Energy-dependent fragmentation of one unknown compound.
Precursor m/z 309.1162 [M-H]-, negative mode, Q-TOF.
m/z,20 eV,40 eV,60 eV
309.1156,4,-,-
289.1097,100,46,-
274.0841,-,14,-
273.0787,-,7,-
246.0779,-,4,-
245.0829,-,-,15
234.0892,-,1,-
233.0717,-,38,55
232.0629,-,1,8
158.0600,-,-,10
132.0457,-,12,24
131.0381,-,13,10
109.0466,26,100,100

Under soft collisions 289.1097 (C17H13N4O-) leads; under hard collisions 109.0466 (C7H6F-) leads.
{"fragments": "289.1097 C17H13N4O-, 274.0841 C16H10N4O-, 245.0829 C15H9N4-, 132.0457 C8H6NO-, 109.0466 C7H6F-", "formula": "C17H15FN4O", "smiles": "Cn1cnnc1-c1cccc(NC(=O)Cc2ccccc2F)c1", "name": "2-(2-fluorophenyl)-N-[3-(4-methyl-4H-1,2,4-triazol-3-yl)phenyl]acetamide"}
